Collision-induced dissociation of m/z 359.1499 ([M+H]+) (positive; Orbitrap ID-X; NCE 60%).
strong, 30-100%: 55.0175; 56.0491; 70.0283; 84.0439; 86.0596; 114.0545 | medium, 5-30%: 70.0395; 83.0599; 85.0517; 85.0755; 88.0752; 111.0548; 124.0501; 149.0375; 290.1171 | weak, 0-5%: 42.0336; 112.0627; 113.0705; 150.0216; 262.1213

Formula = C13H22N6O4S
Smiles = C1CN(S(=O)(=O)N2CCOCC2)CCN1C(=O)CCn1cncn1
